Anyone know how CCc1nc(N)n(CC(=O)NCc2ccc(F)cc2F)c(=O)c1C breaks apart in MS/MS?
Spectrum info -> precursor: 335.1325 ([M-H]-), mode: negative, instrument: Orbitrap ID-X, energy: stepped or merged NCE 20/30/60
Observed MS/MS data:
Major (30-100%): 109.076, 335.133 | Moderate (5-30%): 192.077, 191.093, 152.082, 166.098, 225.048, 205.041, 93.045, 297.115, 55.030 | Minor (0-5%): 41.014, 177.054
